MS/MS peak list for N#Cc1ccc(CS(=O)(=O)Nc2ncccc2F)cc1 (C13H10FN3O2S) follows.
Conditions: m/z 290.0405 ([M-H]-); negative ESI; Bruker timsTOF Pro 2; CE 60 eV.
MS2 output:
strong (>30%): 89.014 109.020
medium (5-30%): 90.022 102.034
weak (<5%): 111.036
Ion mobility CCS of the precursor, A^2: 161.7
